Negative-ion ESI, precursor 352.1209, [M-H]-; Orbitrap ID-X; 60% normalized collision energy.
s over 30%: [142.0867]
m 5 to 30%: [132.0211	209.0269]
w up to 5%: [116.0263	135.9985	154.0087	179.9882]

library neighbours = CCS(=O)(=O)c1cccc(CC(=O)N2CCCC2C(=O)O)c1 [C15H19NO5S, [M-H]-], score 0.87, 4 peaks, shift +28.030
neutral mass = 353.1297
candidate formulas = C8H22F3N7OS2 (+0.7 ppm), C12H24ClN5O3S (-1.9 ppm), C20H20ClN3O (-3.7 ppm), C17H23NO5S (-4.3 ppm), C13H19F4N5S (-4.4 ppm); 35 CHNOPSFCl formulas within 5 ppm
formula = C17H23NO5S
smiles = CCS(=O)(=O)c1ccc(CC(=O)NC2(C(=O)O)CCCCC2)cc1
